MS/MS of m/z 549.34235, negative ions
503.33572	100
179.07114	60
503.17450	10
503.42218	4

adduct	[M+HCOO]-
neutral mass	504.3451
formula	C30H48O6
fragments	503.33572 C30H47O6-
neutral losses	CH2O2 (formic acid from the adduct) to 503.33572
smiles	CC1CCC2(C(=O)O)CCC3(C)C(=CCC4C5(C)CC(O)C(O)C(C)(CO)C5CCC43C)C2C1(C)O
name	Myrianthic acid
reported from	Rubus coreanus, Rosa laevigata, Myrianthus arboreus, Actinidia chinensis and 9 more
instrument	Orbitrap ID-X
collision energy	NCE 20%
